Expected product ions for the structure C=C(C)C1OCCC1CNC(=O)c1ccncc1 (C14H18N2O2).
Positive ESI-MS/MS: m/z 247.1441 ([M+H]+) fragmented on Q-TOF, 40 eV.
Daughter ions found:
big peaks [above 30% of base peak]	79.0421 [C5H5N+] / 80.0499 [C5H6N+] / 135.0556 [C7H7N2O+] / 137.0713 [C7H9N2O+]
mid-size peaks [5-30%]	78.0344 [C5H4N+] / 93.0579 [C6H7N+] / 95.0605 [C5H7N2+] / 95.0861 [C7H11+] / 96.0450 [C5H6NO+] / 106.0290 [C6H4NO+] / 107.0370 [C6H5NO+] / 109.0765 [C6H9N2+] / 119.0626 [C7H7N2+] / 123.0556 [C6H7N2O+] / 123.0811 [C8H11O+]
small peaks [below 5%]	67.0549 [C5H7+] / 105.0455 [C6H5N2+] / 107.0629 [C6H7N2+] / 122.0971 [C8H12N+] / 149.1081 [C9H13N2+]
